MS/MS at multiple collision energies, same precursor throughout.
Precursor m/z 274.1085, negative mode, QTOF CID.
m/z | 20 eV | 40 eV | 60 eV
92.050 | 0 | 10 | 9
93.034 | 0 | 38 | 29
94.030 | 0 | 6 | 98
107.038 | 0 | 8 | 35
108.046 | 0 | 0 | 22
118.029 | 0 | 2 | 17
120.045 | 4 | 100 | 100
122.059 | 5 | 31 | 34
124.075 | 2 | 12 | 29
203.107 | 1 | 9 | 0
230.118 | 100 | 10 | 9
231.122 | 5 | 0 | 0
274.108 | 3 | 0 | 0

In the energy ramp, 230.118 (C14H16NO2-) starts as the base peak and 120.045 (C7H6NO-) ends as it.
Q: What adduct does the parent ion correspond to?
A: [M-H]-
Q: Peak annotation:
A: 230.118 C14H16NO2-; 120.045 C7H6NO-; 118.029 C7H4NO-; 108.046 C6H6NO-; 107.038 C6H5NO-; 94.030 C5H4NO-; 93.034 C6H5O-
Q: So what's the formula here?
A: C15H17NO4
Q: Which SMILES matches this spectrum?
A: O=C(O)C1c2ccoc2CCN1C(=O)C1CC2CC2C1
